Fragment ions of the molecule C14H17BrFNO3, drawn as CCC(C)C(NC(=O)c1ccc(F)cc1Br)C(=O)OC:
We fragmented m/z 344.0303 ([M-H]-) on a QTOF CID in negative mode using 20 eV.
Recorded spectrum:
BIG PEAKS:
78.9194,155.0581,312.0047,344.0291
MID-SIZE PEAKS:
170.0818
CCS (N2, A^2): 168.9
